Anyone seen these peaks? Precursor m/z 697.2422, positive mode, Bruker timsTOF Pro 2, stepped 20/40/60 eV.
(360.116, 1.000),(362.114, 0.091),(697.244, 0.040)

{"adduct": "[2M+Na]+", "formula": "C16H20FN3O2S"}
